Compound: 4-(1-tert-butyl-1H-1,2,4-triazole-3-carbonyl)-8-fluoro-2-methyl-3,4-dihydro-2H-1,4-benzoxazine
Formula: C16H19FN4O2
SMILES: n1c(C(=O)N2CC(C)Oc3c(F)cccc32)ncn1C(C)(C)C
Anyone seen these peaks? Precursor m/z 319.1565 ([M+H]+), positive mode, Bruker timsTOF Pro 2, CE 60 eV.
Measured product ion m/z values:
<MZ>69.009 96.020 111.025 126.036 127.043 138.035 151.043 152.051 154.030 166.067 168.082 194.061</MZ>
<intensity>0.20 1.00 0.12 0.16 0.09 0.80 0.07 0.09 0.09 0.15 0.25 0.08</intensity>
CCS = 174.8
